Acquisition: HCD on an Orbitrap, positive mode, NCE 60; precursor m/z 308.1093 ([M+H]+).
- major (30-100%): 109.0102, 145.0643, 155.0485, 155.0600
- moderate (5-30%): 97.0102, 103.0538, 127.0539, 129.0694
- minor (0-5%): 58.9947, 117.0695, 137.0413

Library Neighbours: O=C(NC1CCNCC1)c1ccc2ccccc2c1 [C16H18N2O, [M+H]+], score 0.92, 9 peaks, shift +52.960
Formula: C19H17NOS
Smiles: c1ccc(C(=O)NCC2(c3cccs3)CC2)c2ccccc12
